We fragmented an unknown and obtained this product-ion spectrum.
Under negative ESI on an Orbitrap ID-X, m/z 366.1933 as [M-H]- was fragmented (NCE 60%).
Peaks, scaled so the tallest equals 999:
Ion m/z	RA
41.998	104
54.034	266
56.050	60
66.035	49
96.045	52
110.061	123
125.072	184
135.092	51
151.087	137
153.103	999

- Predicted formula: C20H25N5O2
- SMILES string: C1(NC(=O)C2CCCN2C(=O)NCc2cnn(Cc3ccccc3)c2)CC1
